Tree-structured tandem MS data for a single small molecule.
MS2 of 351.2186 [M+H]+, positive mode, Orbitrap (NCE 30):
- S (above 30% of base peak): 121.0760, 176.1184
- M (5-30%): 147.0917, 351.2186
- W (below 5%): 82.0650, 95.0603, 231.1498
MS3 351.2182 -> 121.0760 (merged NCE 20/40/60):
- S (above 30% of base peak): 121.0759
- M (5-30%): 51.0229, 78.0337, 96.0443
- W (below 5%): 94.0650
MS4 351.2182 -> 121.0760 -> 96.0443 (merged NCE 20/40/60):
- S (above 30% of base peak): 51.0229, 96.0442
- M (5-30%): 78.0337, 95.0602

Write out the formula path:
C21H27N4O+ -(C14H18N2O)-> C7H9N2+
1. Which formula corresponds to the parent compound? C21H26N4O
2. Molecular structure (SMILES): O=C(CN1CCN(c2ccccn2)CC1)N1CC(Cc2ccccc2)C1
